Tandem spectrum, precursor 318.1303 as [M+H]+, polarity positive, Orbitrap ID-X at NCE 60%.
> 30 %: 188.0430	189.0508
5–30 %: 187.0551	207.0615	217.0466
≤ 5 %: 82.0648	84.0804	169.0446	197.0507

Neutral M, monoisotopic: 317.1227
Elemental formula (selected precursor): C18H18F2NO2+
Single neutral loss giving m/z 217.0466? C5H11NO
What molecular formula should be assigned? C18H17F2NO2
Rings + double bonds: 10
Report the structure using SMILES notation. O=C(c1cccc(-c2c(F)cccc2F)c1)N1CCCC(O)C1
